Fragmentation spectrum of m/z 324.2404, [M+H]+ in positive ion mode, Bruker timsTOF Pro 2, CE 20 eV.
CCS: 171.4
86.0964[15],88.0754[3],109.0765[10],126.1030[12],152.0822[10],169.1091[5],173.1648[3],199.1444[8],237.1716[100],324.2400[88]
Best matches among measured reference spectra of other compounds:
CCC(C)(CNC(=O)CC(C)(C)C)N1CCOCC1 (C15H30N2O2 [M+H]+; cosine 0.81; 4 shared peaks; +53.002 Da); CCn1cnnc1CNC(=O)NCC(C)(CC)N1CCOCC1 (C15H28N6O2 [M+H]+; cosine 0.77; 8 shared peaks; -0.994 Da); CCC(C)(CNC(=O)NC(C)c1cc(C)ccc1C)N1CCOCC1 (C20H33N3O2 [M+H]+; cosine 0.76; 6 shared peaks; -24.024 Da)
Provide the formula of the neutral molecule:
C16H29N5O2
Output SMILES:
CCC(C)(CNC(=O)NCCc1cnn(C)c1)N1CCOCC1
